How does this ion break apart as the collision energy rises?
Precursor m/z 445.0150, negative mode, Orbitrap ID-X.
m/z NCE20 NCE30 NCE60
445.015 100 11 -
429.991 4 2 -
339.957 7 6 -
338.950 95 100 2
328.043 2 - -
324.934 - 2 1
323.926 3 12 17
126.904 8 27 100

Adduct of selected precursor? [M-H]-. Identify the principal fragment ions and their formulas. 338.950 C11H6IN3O2-, 323.926 C10H3IN3O2-. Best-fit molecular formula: C18H15IN4O2. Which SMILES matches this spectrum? COc1cc2c(cc1I)ncc1[nH]c(=O)n(C(C)c3ccccn3)c12.
